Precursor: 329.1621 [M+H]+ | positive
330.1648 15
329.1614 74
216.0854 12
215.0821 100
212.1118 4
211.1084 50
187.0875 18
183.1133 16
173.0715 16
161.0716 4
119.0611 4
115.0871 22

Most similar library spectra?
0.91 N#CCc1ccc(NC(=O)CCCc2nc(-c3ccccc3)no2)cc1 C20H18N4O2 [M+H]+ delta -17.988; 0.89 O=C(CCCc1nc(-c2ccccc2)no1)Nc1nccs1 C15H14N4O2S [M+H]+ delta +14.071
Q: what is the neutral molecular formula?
C17H20N4O3
Elucidated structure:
NC(=O)C1CCN(C(=O)CCCc2nc(-c3ccccc3)no2)C1
Instrument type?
Bruker timsTOF Pro 2
CE:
20 eV
Collision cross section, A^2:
176.4
